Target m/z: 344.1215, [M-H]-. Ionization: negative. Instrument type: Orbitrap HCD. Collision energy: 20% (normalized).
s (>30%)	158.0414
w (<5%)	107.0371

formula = C18H17F2N3O2
smiles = CCn1cc(NC(=O)Nc2ccc(OC(F)F)cc2)c2ccccc21
